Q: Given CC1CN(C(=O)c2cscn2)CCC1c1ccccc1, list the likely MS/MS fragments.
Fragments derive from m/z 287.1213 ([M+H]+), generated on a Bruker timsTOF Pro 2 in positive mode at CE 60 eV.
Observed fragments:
(83.990,429) C3H2NS+
(91.054,99) C7H7+
(111.986,999) C4H2NOS+
(115.055,34) C9H7+
(117.070,20) C9H9+
Ion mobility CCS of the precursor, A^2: 163.9
